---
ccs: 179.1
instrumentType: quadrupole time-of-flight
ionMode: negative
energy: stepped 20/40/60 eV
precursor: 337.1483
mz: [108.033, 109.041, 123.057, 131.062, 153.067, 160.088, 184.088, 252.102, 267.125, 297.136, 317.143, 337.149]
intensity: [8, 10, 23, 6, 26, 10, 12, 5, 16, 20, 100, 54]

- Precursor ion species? [M-H]-
- Exact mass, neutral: 338.1554
- Which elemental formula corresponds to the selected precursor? C16H19F2N4O2-
- Assign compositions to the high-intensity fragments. 317.143 C16H18FN4O2-, 153.067 C7H9N2O2-, 123.057 C6H7N2O-
- Deduce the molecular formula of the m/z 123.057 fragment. C6H7N2O-
- Which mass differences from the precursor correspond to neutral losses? FH (hydrogen fluoride) to 317.143
- Suggest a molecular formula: C16H20F2N4O2
- how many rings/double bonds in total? 8
- Which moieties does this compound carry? amide; tertiary amine; benzene ring; morpholine; imidazole
- Please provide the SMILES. C1(C(=O)NCc2nc3cc(C)ccc3[nH]2)COCCN1CC(F)F
